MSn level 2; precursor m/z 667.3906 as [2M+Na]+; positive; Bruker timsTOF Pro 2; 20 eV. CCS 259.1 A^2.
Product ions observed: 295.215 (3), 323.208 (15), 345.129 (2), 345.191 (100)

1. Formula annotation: C16H26N4O3
2. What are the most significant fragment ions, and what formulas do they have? 345.191 C16H26N4NaO3+
3. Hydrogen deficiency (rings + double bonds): 6
